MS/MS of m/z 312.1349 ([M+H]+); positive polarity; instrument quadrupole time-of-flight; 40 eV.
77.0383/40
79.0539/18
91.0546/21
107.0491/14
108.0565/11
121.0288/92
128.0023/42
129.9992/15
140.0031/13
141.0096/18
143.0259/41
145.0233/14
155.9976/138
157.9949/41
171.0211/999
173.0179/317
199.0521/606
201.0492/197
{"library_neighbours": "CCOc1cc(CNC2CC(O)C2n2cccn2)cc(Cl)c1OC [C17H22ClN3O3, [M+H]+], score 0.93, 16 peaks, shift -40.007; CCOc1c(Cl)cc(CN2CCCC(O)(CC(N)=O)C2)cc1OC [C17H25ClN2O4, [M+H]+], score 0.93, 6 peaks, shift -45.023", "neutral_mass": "311.1288", "formula": "C16H22ClNO3", "precursor_ion": "C16H23ClNO3+", "name": "[(1R,5S,6R)-3-[(3-chloro-5-ethoxy-4-methoxyphenyl)methyl]-3-azabicyclo[3.1.0]hexan-6-yl]methanol", "smiles": "C12CN(Cc3cc(Cl)c(OC)c(OCC)c3)CC1C2CO"}
